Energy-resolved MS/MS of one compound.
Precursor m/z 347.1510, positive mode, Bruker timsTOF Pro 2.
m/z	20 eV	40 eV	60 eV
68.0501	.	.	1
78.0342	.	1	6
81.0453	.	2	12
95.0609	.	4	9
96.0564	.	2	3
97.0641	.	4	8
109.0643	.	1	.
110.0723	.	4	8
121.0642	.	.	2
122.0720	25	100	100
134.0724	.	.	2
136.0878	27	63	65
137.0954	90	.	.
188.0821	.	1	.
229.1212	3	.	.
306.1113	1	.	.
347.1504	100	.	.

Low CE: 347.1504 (C20H19N4O2+) most intense. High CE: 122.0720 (C6H8N3+) most intense.
Question: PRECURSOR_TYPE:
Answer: [M+H]+
Question: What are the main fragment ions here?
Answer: 136.0878 C7H10N3+, 122.0720 C6H8N3+, 81.0453 C4H5N2+
Question: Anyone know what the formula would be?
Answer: C20H18N4O2
Question: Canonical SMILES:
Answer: Cc1nnc(COc2ccc(Oc3ccc(C#N)cc3)cc2)n1C1CC1
